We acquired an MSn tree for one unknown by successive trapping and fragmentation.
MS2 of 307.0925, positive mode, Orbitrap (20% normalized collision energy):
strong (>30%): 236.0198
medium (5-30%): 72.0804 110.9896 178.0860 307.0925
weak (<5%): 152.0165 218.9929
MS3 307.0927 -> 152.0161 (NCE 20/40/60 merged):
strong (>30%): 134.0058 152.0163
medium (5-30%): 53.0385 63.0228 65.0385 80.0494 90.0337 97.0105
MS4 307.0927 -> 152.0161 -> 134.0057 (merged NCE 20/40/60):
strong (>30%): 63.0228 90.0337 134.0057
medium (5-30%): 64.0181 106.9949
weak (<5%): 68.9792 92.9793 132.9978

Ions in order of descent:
C15H19N2OS2+ -(C8H13NS)-> C7H6NOS+ -(H2O)-> C7H4NS+
{"adduct": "[M+H]+", "formula": "C15H18N2OS2", "smiles": "O=C(NCC(c1ccsc1)N1CCCC1)c1cccs1"}
